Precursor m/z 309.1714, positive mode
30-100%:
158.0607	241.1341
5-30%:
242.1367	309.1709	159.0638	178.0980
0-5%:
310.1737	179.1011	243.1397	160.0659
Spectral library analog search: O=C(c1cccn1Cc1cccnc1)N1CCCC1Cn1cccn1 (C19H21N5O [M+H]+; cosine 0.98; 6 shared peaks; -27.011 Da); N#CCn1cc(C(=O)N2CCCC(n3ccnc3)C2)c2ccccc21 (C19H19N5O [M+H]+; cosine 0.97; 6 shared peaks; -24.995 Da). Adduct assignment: [M+H]+. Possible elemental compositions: C15H29FOS2 (-0.9 ppm), C18H20N4O (+1.3 ppm), C8H18F2N10O (+2.6 ppm), C12H22F2N4O3 (-6.1 ppm), C11H25N4O4P (+9.0 ppm); 24 CHNOPSFCl formulas within 10 ppm. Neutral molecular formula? C18H20N4O. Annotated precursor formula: C18H21N4O+. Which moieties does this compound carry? amide, benzene ring, indole, pyrrolidine, pyrazole. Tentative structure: Cn1c(C(=O)N2CCCC2Cn2cccn2)cc2ccccc21. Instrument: Bruker timsTOF Pro 2. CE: 20 eV. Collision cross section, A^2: 175.8.
